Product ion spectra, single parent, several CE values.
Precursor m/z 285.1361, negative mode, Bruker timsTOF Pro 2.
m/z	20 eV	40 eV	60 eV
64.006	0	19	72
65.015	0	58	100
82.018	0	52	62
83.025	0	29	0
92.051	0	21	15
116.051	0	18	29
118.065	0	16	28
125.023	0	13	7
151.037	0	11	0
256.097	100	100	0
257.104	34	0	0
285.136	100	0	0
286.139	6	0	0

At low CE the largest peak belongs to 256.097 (C13H12N4O2-); by high CE, 65.015 (C3HN2-) is largest.
Adduct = [M-H]-
Formula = C15H18N4O2
Smiles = CCOc1cc(C(=O)NCC2CC2c2cccnc2)n[nH]1
